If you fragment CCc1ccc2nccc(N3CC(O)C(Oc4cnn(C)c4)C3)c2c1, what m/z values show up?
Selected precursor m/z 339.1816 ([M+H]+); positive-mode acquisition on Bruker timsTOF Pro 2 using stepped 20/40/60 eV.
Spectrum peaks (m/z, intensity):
143.0734:36[C10H9N+] 156.0688:162[C10H8N2+] 157.0892:43[C11H11N+] 158.0961:33[C11H12N+] 169.0782:32[C11H9N2+] 170.0853:43[C11H10N2+] 183.0940:22[C12H11N2+] 185.1080:343[C12H13N2+] 195.0921:21[C13H11N2+] 196.1016:29[C13H12N2+] 209.1076:29[C14H13N2+] 210.1148:24[C14H14N2+] 225.1393:999[C15H17N2+] 241.1336:37[C15H17N2O+] 339.1824:842[C19H23N4O2+]
